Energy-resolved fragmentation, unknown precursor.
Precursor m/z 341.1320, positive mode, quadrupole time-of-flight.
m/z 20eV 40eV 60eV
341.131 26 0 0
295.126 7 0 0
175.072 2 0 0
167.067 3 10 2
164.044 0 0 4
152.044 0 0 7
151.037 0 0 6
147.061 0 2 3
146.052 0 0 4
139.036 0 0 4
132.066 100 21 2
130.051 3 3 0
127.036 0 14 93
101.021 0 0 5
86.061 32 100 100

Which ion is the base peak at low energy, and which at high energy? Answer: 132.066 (C5H10NO3+) and 86.061 (C4H8NO+), respectively.
- Which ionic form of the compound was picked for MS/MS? [M+H]+
- Give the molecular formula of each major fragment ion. 167.067 C10H9F2+, 132.066 C5H10NO3+, 127.036 C7H5F2+, 86.061 C4H8NO+
- Assigned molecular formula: C16H18F2N2O4
- Assigned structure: O=C(O)C1CN(C(=O)NC2CC(c3cc(F)cc(F)c3)C2)CCO1
